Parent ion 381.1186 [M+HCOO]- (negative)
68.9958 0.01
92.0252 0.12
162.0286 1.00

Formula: C16H15F3N4O
Precursor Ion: C17H16F3N4O3-
Smiles: O=C(NC1CC1)c1cccc(CNc2nccc(C(F)(F)F)n2)c1
Instrument: Bruker timsTOF Pro 2
Collision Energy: 60 eV
Ccs: 186.9
